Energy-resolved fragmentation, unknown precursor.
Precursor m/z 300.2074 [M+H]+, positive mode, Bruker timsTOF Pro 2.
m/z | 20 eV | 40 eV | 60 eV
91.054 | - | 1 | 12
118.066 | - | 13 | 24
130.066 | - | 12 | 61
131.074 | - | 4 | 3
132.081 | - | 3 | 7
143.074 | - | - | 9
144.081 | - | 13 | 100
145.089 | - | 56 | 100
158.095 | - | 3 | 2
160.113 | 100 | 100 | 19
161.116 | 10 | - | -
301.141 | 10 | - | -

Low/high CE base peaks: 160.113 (C11H14N+) / 145.089 (C10H11N+).
Formula: C18H25N3O
Smiles: CC(C)CCc1noc(CNc2cccc3c2CCCC3)n1
